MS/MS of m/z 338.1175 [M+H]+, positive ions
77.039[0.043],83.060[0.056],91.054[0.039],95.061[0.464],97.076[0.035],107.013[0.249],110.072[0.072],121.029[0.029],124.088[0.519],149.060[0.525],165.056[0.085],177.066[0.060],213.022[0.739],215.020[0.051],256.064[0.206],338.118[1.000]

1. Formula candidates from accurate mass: C15H19N3O4S (+1.8 ppm), C19H11N7 (+7.8 ppm), C12H21Cl2N5O2 (+8.9 ppm); 68 CHNOPSFCl formulas within 10 ppm
2. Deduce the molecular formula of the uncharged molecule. C15H19N3O4S
3. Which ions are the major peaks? 213.022 C9H9O4S+; 149.060 C9H9O2+; 124.088 C6H10N3+
4. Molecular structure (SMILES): CN(Cc1cnn(C)c1)S(=O)(=O)c1ccc2c(c1)OCCCO2
5. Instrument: Bruker timsTOF Pro 2
6. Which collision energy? 20/40/60 eV combined
7. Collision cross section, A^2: 184.5
